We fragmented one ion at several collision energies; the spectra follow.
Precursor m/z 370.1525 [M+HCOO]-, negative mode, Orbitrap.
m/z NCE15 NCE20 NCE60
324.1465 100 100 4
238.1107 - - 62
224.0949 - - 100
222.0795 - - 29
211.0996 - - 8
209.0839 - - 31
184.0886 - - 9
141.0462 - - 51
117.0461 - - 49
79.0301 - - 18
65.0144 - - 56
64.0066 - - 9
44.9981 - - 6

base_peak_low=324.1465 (C17H18N5O2-); base_peak_high=224.0949 (C12H10N5-)
FRAGMENTS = 324.1465 C17H18N5O2-; 238.1107 C13H12N5-; 224.0949 C12H10N5-; 222.0795 C12H8N5-; 209.0839 C12H9N4-
FORMULA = C17H19N5O2
SMILES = Cc1nc(NCC2(O)CCOC2)c2cnn(-c3ccccc3)c2n1
